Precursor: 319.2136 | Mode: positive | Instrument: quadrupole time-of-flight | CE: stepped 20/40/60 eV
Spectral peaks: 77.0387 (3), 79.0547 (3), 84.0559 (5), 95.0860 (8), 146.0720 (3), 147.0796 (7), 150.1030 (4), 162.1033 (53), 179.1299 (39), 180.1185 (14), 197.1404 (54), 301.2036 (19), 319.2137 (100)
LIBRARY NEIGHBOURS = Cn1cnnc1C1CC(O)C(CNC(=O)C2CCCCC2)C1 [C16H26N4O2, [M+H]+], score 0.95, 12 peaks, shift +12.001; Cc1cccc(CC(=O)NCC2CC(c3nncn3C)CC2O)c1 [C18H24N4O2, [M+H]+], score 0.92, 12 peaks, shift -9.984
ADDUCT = [M+H]+
CANDIDATE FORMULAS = C17H26N4O2 (+2.3 ppm), C12H24F2N8 (-9.0 ppm), C14H27F5N2 (-9.8 ppm); 13 CHNOPSFCl formulas within 10 ppm
FORMULA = C17H26N4O2
NEUTRAL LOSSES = H2O (water) to 301.2036
RDBE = 7
NAME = N-{[(1R,2R,4S)-2-hydroxy-4-(4-methyl-4H-1,2,4-triazol-3-yl)cyclopentyl]methyl}spiro[3.3]heptane-2-carboxamide
SMILES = Cn1cnnc1C1CC(O)C(CNC(=O)C2CC3(CCC3)C2)C1
